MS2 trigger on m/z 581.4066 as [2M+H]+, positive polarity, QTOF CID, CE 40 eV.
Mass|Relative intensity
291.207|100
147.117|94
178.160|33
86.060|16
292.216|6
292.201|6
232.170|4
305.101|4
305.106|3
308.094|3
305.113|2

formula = C17H26N2O2
fragments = 291.207 C17H27N2O2+; 232.170 C15H22NO+; 178.160 C12H20N+; 147.117 C11H15+; 86.060 C4H8NO+
smiles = CN(Cc1ccc(C(C)(C)C)cc1)C(=O)C1COCCN1
